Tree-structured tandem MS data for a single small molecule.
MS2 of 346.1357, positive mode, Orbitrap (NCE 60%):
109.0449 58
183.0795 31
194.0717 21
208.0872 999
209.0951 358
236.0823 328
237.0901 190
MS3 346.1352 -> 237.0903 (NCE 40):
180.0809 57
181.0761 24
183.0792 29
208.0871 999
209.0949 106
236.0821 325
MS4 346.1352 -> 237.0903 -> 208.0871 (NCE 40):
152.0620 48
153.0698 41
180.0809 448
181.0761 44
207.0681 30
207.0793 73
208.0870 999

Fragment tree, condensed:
C21H17FN3O+ -(C7H6F)-> C14H11N3O+ -(CHO)-> C13H10N3+
Q: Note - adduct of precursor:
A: [M+H]+
Q: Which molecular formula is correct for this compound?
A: C21H16FN3O
Q: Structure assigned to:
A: LolCDE-IN-1
Q: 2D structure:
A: Fc1ccc(COc2cccc(-c3[nH]ncc3-c3ccncc3)c2)cc1
